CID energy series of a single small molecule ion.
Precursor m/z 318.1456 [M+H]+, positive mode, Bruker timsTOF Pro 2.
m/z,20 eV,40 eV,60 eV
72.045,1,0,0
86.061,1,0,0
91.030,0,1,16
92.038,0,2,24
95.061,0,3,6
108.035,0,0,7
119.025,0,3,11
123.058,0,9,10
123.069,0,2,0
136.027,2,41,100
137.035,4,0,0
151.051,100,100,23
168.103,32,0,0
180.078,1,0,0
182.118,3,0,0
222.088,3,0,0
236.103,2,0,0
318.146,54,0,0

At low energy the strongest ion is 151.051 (C7H7N2O2+), but at high energy 136.027 (C6H4N2O2+) outgrows it.
FRAGMENTS	168.103 C9H14NO2+, 151.051 C7H7N2O2+, 136.027 C6H4N2O2+, 119.025 C6H3N2O+, 92.038 C5H4N2+, 91.030 C5H3N2+
FORMULA	C16H19N3O4
SMILES	COc1ncccc1NC(=O)N1CCOC(c2ccc(C)o2)C1
